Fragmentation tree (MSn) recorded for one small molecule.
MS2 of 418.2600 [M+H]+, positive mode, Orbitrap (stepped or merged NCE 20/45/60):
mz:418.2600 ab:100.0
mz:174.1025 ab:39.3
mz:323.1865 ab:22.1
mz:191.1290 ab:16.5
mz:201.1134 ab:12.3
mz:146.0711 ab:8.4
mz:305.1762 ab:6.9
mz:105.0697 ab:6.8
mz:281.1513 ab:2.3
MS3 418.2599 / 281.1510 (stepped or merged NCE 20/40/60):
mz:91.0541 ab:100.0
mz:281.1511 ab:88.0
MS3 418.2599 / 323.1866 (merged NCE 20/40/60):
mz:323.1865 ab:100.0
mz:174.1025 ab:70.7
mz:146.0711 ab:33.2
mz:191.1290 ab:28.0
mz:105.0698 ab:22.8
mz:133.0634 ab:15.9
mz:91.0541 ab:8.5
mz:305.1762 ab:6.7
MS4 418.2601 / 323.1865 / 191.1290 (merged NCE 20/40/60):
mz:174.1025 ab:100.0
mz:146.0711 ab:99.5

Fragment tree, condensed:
C25H32N5O+, minus C8H13N2 gives C17H19N3O+
C25H32N5O+, minus C6H9N gives C19H23N4O+, minus C9H8O gives C10H15N4+
Q: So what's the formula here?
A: C25H31N5O
Q: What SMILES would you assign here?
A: O=C(CCc1ccccc1)N1CCCC2(C1)Nc1cccnc1N=C2NC1CCCC1
